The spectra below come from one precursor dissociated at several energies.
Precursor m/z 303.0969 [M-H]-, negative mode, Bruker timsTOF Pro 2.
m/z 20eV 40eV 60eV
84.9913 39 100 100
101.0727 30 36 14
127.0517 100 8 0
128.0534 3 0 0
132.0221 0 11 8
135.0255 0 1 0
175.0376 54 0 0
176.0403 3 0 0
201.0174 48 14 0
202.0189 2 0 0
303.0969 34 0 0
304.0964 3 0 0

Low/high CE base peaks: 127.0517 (C5H7N2O2-) / 84.9913 (CF3O-).
1. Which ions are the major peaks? 201.0174 C9H4F3O2-, 175.0376 C8H6F3O-, 132.0221 C8H4O2-, 127.0517 C5H7N2O2-, 101.0727 C4H9N2O-, 84.9913 CF3O-
2. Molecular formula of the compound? C13H15F3N2O3
3. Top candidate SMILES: C(F)(F)(F)Oc1ccc(CC(=O)NC(C)(C)C(N)=O)cc1
